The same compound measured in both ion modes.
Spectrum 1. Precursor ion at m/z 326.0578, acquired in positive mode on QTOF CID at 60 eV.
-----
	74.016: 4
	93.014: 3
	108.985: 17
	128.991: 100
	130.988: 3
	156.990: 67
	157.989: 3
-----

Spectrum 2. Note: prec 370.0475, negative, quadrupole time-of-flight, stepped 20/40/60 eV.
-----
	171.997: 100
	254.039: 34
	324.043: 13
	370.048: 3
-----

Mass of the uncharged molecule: 325.0505 from 326.0578 as [M+H]+; 325.0493 from 370.0475 as [M+HCOO]-.
- Candidate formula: C13H12ClF4NO2
- Peak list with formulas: from the [M+H]+ precursor, 128.991 C6H3ClF+, 108.985 C6H2Cl+, 74.016 C6H2+
- Annotation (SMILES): O=C(c1ccc(F)c(Cl)c1)N1CCC(O)(C(F)(F)F)CC1
